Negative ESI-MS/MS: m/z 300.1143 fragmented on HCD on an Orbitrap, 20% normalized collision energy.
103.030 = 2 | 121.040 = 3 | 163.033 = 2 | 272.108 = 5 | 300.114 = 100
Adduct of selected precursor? [M-H]-
Formulas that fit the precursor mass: C19H15N3O (+0.2 ppm), C13H20ClF4N (-1.5 ppm), C16H16FN3O2 (-3.6 ppm), C10H21ClFN3O4 (+3.7 ppm), C14H15F4N3 (+4.5 ppm); 18 CHNOPSFCl formulas within 5 ppm
Which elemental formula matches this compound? C19H15N3O
Formula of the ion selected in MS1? C19H14N3O-
Top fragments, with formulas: 121.040 C6H5N2O-
Translate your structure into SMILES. O=C(NN=Cc1ccc2c3c(cccc13)CC2)c1cccnc1
